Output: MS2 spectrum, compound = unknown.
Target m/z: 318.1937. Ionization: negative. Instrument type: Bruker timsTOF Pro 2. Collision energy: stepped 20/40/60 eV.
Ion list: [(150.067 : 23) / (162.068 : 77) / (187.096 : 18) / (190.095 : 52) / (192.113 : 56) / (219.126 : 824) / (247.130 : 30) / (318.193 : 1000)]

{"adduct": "[M-H]-", "formula": "C16H25N5O2", "smiles": "CC(=O)Nc1c[nH]nc1C1CCCN(CC(=O)N(C)C2CC2)C1"}
